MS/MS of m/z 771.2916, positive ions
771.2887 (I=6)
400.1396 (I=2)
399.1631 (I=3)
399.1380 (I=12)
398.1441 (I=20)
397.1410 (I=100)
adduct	[2M+Na]+
neutral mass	374.1510
formula	C19H23ClN4O2
precursor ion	C38H46Cl2N8NaO4+
instrument	Bruker timsTOF Pro 2
collision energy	20 eV
ccs	265.3
